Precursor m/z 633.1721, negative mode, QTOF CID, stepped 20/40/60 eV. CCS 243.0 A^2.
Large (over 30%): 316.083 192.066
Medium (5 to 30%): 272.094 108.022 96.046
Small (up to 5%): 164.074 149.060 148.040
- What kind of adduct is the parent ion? [2M-H]-
- Empirical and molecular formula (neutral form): C16H15NO6
- Putative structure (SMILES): CC1Oc2ccccc2OC1C(=O)NCc1ccc(C(=O)O)o1
